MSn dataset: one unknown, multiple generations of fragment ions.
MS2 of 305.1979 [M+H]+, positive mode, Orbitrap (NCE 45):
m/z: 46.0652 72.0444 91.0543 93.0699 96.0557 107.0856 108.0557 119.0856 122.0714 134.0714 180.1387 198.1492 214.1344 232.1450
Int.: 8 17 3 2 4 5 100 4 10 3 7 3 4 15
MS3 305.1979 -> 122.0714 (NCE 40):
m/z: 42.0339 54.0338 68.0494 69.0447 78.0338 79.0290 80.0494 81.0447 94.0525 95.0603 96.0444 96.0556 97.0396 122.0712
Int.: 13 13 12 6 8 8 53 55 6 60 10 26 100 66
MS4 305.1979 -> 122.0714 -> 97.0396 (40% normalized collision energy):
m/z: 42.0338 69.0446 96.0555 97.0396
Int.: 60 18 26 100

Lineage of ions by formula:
C16H25N4O2+ -(C10H17NO2)-> C6H8N3+
Question: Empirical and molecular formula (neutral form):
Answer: C16H24N4O2
Question: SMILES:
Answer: CN(C)C(=O)C1CCC(C2CCN(c3ncccn3)CC2)O1
